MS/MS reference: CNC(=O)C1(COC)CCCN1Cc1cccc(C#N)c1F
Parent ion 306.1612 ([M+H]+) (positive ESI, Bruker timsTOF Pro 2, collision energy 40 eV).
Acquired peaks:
82.065 21
83.073 30
107.029 35
134.041 999
163.067 62
203.098 23
215.099 89
217.114 24
243.093 28
247.125 368
CCS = 172.2
